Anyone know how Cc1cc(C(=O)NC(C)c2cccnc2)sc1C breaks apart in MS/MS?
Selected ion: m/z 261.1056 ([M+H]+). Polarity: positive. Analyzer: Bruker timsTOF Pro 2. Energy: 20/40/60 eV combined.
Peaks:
[80.0500,0.05]  [106.0657,0.16]
[107.0638,0.04]  [111.0268,0.03]
[139.0219,0.82]  [156.0483,0.03]
[243.0959,0.05]  [261.1063,1.00]
Collision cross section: 168.1
